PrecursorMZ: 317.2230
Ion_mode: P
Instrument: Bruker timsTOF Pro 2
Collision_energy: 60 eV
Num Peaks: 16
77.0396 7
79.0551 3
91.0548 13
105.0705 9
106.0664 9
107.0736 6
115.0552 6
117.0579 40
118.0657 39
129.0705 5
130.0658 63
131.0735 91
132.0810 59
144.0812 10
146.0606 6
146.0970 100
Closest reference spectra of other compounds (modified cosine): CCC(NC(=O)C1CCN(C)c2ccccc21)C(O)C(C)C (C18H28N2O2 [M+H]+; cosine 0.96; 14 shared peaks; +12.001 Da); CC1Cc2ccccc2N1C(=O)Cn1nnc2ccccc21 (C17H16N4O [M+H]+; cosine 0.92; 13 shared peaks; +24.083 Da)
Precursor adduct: [M+H]+
How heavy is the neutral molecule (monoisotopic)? 316.2151
Formulas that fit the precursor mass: C19H28N2O2 (+2.0 ppm), C12H25FN8O (+6.9 ppm), C16H32N2O2S (-8.6 ppm); 12 CHNOPSFCl formulas within 10 ppm
Formula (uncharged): C19H28N2O2
Report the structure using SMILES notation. CN1CCC(C(=O)N2CCC(O)CC(C)(C)C2)c2ccccc21
What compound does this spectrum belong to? 6,6-dimethyl-1-(1-methyl-1,2,3,4-tetrahydroquinoline-4-carbonyl)azepan-4-ol
